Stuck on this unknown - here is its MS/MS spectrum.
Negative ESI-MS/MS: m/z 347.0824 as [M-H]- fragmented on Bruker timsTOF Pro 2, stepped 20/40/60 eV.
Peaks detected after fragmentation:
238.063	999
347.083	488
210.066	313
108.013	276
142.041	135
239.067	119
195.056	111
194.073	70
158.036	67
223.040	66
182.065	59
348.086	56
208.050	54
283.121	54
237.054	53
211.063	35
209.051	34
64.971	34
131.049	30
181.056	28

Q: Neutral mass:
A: 348.0892
Q: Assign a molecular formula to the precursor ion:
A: C15H15N4O4S-
Q: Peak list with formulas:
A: 238.063 C13H8N3O2-; 210.066 C12H8N3O-; 194.073 C12H8N3-; 142.041 C8H4N3-; 108.013 C2H6NO2S-
Q: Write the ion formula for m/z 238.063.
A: C13H8N3O2-
Q: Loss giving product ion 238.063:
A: C2H7NO2S
Q: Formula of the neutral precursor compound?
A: C15H16N4O4S
Q: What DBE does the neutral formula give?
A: 10
Q: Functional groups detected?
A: amide, sulfonamide, benzene ring, furan, pyrazole
Q: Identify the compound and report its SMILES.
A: Cc1oc(S(=O)(=O)N(C)C)cc1C(=O)Nc1ccc2c[nH]nc2c1
Q: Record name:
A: 5-(dimethylsulfamoyl)-N-(2H-indazol-6-yl)-2-methylfuran-3-carboxamide
